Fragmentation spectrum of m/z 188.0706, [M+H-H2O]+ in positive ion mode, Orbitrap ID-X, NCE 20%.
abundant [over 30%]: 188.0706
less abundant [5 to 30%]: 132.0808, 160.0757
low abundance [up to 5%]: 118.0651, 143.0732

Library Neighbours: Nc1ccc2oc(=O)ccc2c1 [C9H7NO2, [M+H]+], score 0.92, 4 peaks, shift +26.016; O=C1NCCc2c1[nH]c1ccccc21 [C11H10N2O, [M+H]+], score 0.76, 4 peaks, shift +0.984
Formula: C11H11NO3
Smiles: O=C(O)Cn1cc(CO)c2ccccc21
